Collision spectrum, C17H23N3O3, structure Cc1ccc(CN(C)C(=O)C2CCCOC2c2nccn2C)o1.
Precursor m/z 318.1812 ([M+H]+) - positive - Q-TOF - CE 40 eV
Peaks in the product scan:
-----
mz:95.0496; h:100; ion:C6H7O+,
mz:109.0404; h:4; ion:C5H5N2O+,
mz:111.0444; h:7; ion:C6H7O2+,
mz:121.0768; h:3; ion:C7H9N2+,
mz:147.0928; h:4; ion:C9H11N2+,
mz:165.0664; h:3; ion:C8H9N2O2+,
mz:167.1184; h:25; ion:C9H15N2O+,
mz:193.0980; h:39; ion:C10H13N2O2+
-----
CCS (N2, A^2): 169.7
